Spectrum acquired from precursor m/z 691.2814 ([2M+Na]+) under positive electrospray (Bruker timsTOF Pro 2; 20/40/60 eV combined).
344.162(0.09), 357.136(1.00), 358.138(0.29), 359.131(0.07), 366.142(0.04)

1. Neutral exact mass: 334.1463
2. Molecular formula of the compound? C16H22N4O2S
